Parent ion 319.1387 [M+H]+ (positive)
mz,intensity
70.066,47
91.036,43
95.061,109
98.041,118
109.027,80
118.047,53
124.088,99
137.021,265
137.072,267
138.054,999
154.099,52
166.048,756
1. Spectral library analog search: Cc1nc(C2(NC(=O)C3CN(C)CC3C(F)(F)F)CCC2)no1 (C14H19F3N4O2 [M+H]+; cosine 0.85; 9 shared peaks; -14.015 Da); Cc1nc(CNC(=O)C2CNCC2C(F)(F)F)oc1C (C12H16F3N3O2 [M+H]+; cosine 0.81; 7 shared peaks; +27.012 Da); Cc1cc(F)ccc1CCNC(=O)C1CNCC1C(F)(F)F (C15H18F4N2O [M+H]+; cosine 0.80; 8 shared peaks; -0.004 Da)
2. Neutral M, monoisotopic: 318.1304
3. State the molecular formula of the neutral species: C13H17F3N4O2
4. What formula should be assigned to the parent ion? C13H18F3N4O2+
5. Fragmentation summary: 166.048 C6H7F3NO+; 137.021 C5H4F3O+; 118.047 C5H6F2N+; 109.027 C4H4F3+; 98.041 C5H5FN+; 91.036 C4H5F2+; 70.066 C4H8N+
6. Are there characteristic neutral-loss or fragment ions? 70.066 = pyrrolinium (proline/pyrrolidine immonium)
7. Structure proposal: Cc1nc(C2(NC(=O)C3CNCC3C(F)(F)F)CCC2)no1
8. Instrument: Bruker timsTOF Pro 2
9. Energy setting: 40 eV
10. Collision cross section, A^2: 171.6
